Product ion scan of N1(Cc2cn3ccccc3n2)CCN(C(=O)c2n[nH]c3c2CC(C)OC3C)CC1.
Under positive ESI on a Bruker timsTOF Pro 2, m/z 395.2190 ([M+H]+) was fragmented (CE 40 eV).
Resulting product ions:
#peak_mz  rel_int  ion
105.0452  6  C6H5N2+
131.0610  100  C8H7N2+
133.0764  2  C8H9N2+
179.0823  3  C9H11N2O2+
217.1453  7  C12H17N4+
265.1091  4
309.1351  17
CCS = 199.1
